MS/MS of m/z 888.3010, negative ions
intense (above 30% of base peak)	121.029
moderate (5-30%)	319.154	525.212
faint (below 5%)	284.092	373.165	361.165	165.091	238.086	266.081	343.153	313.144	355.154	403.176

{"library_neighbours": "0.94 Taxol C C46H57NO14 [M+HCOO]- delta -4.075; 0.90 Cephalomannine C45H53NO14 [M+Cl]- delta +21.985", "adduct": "[M+Cl]-", "formula": "C47H51NO14", "class": "Diterpenoids", "groups": "ester, amide, ketone, alcohol, benzene ring", "smiles": "CC(=O)OC1C(=O)C2(C)C(O)CC3OCC3(OC(C)=O)C2C(OC(=O)c2ccccc2)C2(O)CC(OC(=O)C(O)C(NC(=O)c3ccccc3)c3ccccc3)C(C)=C1C2(C)C", "reported_from": "Taxus cuspidata, Taxus baccata, among others", "instrument": "Orbitrap ID-X", "collision_energy": "stepped or merged NCE 20/30/60"}
